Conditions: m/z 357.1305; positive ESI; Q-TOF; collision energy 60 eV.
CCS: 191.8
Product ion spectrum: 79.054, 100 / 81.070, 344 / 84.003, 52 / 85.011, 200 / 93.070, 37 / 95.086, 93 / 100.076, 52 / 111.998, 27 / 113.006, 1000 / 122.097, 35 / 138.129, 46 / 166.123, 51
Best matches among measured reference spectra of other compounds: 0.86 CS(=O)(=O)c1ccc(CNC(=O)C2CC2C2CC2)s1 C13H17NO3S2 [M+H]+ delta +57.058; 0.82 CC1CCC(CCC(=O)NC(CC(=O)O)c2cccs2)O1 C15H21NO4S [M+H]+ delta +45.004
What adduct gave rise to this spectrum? [M+H]+
Formula: C16H24N2O3S2
Identify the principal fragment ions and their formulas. 85.011 C4H5S+, 81.070 C6H9+, 79.054 C6H7+
Substructures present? sulfone; urea; pyrrolidine; thiophene
Q: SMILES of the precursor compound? C1CN(C(=O)NCc2ccc(S(C)(=O)=O)s2)CC1C1CCCC1
Identified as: 3-cyclopentyl-N-[(5-methanesulfonylthiophen-2-yl)methyl]pyrrolidine-1-carboxamide
